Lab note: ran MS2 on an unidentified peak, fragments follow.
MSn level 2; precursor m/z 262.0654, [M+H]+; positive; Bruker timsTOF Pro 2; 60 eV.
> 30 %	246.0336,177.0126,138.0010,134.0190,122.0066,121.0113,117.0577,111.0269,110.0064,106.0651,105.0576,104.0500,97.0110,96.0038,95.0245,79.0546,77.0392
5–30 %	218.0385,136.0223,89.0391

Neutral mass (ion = [M+H]+): 262.0654 - 1.0073 = 261.0581 Da.
Tolerance 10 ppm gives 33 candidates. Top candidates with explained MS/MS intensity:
C9H12FN3O3S -0.8 ppm, 93%
C10H16NO3PS -2.8 ppm, 89%
C12H11N3O2S +3.5 ppm, 100%
C7H12ClN7S +6.8 ppm, 92%
Formula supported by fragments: C12H11N3O2S, +3.5 ppm, RDBE 9.
Interpretation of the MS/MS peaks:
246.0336 C11H8N3O2S+, loss of CH4
218.0385 C10H8N3OS+, loss of C2H4O
177.0126 C8H5N2OS+, loss of C4H7NO
Name: 2-(1,2-oxazol-3-yl)-5-(propan-2-yl)-3H,4H-thieno[2,3-d]pyrimidin-4-one; Formula: C12H11N3O2S; SMILES: CC(C)c1csc2nc(-c3ccon3)[nH]c(=O)c12
